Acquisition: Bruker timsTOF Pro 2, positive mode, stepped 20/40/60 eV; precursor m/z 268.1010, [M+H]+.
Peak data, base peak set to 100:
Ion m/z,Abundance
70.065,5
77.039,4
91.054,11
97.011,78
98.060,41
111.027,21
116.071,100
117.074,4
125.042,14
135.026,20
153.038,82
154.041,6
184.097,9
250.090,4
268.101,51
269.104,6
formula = C13H17NO3S
groups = carboxylic acid; amide; pyrrolidine; thiophene
smiles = O=C(O)C1CCN(C(=O)CCCc2cccs2)C1
